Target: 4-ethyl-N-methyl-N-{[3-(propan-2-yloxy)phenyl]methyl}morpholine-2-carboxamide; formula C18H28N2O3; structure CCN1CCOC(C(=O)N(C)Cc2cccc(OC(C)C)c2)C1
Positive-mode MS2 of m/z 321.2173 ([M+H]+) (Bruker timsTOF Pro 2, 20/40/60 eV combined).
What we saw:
# LESS ABUNDANT [5-30%]
77.039 [C6H5+]	114.092 [C6H12NO+]	171.113 [C8H15N2O2+]	79.055 [C6H7+]	84.081 [C5H10N+]
# ABUNDANT [above 30% of base peak]
107.050 [C7H7O+]	321.218 [C18H29N2O3+]	149.096 [C10H13O+]
CCS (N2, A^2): 183.3
